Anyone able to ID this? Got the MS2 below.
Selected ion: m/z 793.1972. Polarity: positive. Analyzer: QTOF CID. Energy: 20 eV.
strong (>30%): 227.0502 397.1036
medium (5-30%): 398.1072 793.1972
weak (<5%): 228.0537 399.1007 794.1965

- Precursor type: [2M+H]+
- Write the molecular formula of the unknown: C18H18F2N2O4S
- Structure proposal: COCC(NS(=O)(=O)c1ccc2c(c1)C(=O)NCC2)c1ccc(F)c(F)c1
